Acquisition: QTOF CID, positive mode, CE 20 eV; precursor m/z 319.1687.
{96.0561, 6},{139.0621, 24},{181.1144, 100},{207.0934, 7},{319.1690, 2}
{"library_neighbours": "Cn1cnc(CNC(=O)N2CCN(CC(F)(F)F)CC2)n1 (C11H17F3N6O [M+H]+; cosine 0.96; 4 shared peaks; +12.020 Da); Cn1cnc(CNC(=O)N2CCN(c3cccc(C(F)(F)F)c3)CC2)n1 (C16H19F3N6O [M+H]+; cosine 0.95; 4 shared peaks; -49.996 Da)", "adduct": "[M+H]+", "neutral_mass": "318.1604", "candidate_formulas": "C22H22O2 (-1.7 ppm), C7H21ClF2N10 (+2.2 ppm), C15H19FN6O (+3.1 ppm), C11H25ClF2N4O2 (-6.2 ppm), C12H25F3N2O2S (+8.0 ppm); 33 CHNOPSFCl formulas within 10 ppm", "formula": "C15H19FN6O", "smiles": "Cn1cnc(CNC(=O)N2CCN(c3ccccc3F)CC2)n1"}
